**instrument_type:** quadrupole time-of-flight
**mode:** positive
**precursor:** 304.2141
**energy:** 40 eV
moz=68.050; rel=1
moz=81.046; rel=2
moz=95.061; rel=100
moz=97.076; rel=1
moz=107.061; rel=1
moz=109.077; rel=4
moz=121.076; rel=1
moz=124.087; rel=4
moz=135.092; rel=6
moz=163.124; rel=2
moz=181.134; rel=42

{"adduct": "[M+H]+", "neutral_mass": "303.2059", "fragments": "181.134 C10H17N2O+, 135.092 C8H11N2+, 124.087 C6H10N3+, 109.077 C6H9N2+, 95.061 C5H7N2+", "formula": "C16H25N5O", "rdbe": "7", "groups": "secondary amine, pyrazole", "smiles": "CCn1nccc1C1OCCCC1CNCc1n[nH]cc1C"}
